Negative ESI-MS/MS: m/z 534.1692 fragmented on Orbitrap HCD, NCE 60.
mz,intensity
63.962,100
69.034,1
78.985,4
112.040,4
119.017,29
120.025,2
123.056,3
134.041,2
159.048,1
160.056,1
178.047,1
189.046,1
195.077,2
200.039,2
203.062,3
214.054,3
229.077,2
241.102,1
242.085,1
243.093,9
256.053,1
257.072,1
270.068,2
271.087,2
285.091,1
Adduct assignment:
[M-H]-
Mass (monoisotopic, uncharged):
535.1764
What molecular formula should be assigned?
C23H29F4N3O5S
Give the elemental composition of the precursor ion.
C23H28F4N3O5S-
Fragment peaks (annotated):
123.056 C6H7N2O-; 119.017 C4H7O2S-; 112.040 C5H6NO2-; 78.985 CH3O2S-; 63.962 O2S-
Structure, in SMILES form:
CCC(NC(=O)C(CS(=O)(=O)CC1CC1)NC(c1ccc(F)cc1)C(F)(F)F)C(=O)C(=O)NC1CC1
